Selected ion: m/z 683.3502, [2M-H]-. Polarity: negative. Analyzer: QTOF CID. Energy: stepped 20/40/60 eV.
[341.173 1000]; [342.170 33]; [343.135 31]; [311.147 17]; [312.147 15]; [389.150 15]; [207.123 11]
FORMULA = C17H22N6O2
FRAGMENTS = 341.173 C17H21N6O2-
GROUPS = amide, pyrrolidine, pyrazole, pyrimidine
SMILES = CN(C)c1nc(O)cc(C2CCN(C(=O)c3cnn(C4CC4)c3)C2)n1
